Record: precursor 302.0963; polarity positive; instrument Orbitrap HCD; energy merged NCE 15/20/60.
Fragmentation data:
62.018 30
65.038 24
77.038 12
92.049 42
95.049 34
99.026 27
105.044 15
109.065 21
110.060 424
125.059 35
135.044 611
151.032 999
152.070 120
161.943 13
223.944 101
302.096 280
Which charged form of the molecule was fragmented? [M+H]+. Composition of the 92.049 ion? C6H6N+. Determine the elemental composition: C15H15N3O2S. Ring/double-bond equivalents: 10. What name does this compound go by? 4-methoxy-N-[(3-methylpyridin-2-yl)carbamothioyl]benzamide. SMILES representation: COc1ccc(C(=O)NC(=S)Nc2ncccc2C)cc1.
